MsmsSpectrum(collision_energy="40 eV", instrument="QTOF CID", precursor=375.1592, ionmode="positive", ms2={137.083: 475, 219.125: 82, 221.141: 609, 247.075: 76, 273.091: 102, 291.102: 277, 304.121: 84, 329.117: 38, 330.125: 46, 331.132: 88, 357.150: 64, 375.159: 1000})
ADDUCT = [M+H]+
NEUTRAL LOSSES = H2O (water) to 357.150
FORMULA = C19H23ClN4O2
RDBE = 10
GROUPS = aniline nitrogen, benzene ring, morpholine, pyrimidine, aryl chloride
SMILES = c1(Cl)cccc(C2CN(c3nccc(NC4CCCOC4)n3)CCO2)c1
